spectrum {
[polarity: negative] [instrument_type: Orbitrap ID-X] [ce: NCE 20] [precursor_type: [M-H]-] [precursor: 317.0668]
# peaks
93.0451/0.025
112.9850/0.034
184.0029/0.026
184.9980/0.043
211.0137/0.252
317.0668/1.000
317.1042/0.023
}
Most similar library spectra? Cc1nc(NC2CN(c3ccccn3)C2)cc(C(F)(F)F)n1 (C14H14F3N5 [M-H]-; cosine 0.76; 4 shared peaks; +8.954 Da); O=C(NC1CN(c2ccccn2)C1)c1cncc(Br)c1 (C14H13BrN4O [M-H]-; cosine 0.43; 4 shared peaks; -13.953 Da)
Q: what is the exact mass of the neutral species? 318.0751
Molecular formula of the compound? C15H12F2N4S
Which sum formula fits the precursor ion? C15H11F2N4S-
Identify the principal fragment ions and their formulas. 211.0137 C9H5F2N2S-, 184.9980 C7H3F2N2S-
Any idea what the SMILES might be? c1ccc(N2CC(Nc3nc4c(F)cc(F)cc4s3)C2)nc1
